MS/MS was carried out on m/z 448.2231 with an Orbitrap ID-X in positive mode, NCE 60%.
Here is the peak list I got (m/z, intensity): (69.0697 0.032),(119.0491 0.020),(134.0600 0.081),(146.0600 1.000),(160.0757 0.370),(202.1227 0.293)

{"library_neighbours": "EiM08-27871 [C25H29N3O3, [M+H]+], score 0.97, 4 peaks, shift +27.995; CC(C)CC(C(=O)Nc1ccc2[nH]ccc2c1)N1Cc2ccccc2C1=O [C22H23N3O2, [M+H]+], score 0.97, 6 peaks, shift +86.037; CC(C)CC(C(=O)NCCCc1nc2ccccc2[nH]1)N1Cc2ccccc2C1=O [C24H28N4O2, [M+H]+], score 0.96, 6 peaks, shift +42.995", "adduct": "[M+H]+", "candidate_formulas": "C26H29N3O4 (0.0 ppm), C14H29F4N9OS (+1.4 ppm), C21H29F4N3O3 (+2.9 ppm), C17H28F3N9S (+4.0 ppm), C25H32F2NO2P (+4.4 ppm); 68 CHNOPSFCl formulas within 5 ppm", "formula": "C26H29N3O4", "rdbe": "14", "class": "Organic acids and derivatives / Carboxylic acids and derivatives", "groups": "ester, amide, lactam, methoxy, benzene ring, indole", "smiles": "COC(=O)C(Cc1c[nH]c2ccccc12)NC(=O)C(CC(C)C)N1Cc2ccccc2C1=O", "name": "EiM08-03966"}
